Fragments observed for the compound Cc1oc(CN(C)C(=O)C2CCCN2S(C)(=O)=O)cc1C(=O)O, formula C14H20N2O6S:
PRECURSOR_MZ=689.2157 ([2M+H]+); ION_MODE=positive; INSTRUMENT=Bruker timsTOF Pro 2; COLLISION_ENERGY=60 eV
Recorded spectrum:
111.044 <17%>(C6H7O2+)  139.038 <100%>(C7H7O3+)  139.050 <30%>
CCS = 243.4
